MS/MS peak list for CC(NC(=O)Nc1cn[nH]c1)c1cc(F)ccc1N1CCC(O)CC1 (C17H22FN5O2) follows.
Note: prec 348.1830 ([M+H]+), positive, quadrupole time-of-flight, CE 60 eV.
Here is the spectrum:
Ion m/z   Intensity annotation
109.046   10        C7H6F+
124.057   8         C7H7FN+
130.066   10
135.049   42        C8H6FN+
136.057   28        C8H7FN+
138.072   9         C8H9FN+
148.057   70        C9H7FN+
149.064   39        C9H8FN+
150.072   71        C9H9FN+
161.065   10        C10H8FN+
162.072   100       C10H9FN+
174.072   11        C11H9FN+
175.080   12        C11H10FN+
176.088   18        C11H11FN+
178.104   30        C11H13FN+
188.088   17        C12H11FN+
189.096   17        C12H12FN+
202.103   16        C13H13FN+
204.119   56        C13H15FN+
CCS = 183.7
